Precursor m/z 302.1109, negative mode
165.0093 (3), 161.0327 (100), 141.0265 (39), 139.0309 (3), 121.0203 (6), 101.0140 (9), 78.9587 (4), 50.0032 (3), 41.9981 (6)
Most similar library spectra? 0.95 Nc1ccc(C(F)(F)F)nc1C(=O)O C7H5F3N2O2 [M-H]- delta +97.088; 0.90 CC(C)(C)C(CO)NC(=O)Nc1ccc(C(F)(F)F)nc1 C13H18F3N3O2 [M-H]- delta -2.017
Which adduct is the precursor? [M-H]-
Possible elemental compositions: C8H19F2N5O3S (+1.7 ppm), C11H13N9O2 (-3.4 ppm), C13H16F3N3O2 (-4.2 ppm); 17 CHNOPSFCl formulas within 5 ppm
Formula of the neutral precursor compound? C13H16F3N3O2
Can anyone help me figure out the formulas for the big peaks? 161.0327 C6H4F3N2-; 141.0265 C6H3F2N2-; 121.0203 C6H2FN2-; 101.0140 C6HN2-; 41.9981 CNO-
Is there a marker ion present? 41.9981 = cyanate
SMILES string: c1(NC(=O)NC2(CO)CCCC2)ccc(C(F)(F)F)nc1
Which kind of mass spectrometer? Orbitrap ID-X
Energy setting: 60% (normalized)
